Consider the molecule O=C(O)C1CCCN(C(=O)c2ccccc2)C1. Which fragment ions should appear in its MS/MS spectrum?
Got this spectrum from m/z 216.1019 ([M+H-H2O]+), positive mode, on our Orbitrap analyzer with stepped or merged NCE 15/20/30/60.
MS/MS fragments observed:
#mz,RA (%),Annotation
43.0177,8,C2H3O+
45.0333,5,C2H5O+
103.0539,6,
130.0648,73,C9H8N+
216.1019,100,C13H14NO2+
